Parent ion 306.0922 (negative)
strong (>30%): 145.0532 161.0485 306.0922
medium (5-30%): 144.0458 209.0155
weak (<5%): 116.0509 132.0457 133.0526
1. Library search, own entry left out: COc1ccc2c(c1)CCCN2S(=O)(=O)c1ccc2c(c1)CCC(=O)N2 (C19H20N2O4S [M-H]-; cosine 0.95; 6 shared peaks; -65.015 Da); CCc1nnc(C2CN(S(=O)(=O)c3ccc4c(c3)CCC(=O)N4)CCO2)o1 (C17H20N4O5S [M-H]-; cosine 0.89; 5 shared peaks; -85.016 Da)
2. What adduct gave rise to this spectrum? [M-H]-
3. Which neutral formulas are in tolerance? C8H16F3N3O6 (+1.2 ppm), C14H17N3O3S (+1.3 ppm), C13H20Cl2FN3 (-7.7 ppm); 46 CHNOPSFCl formulas within 10 ppm
4. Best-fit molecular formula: C14H17N3O3S
5. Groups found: lactam; nitrile; sulfonamide; benzene ring
6. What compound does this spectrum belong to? N-(cyanomethyl)-2-oxo-N-(propan-2-yl)-1,2,3,4-tetrahydroquinoline-6-sulfonamide
7. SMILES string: CC(C)N(CC#N)S(=O)(=O)c1ccc2c(c1)CCC(=O)N2
8. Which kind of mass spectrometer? Bruker timsTOF Pro 2
9. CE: stepped 20/40/60 eV
10. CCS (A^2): 171.0
